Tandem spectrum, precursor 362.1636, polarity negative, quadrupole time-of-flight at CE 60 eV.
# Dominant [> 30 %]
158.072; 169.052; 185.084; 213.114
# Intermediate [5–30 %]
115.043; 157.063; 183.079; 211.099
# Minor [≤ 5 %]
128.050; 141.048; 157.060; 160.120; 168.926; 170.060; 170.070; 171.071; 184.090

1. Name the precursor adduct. [M-H]-
2. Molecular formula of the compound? C20H21N5O2
3. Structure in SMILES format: COc1ccc(NC(=O)N2CCCC2c2nc(-c3ccccc3)n[nH]2)cc1
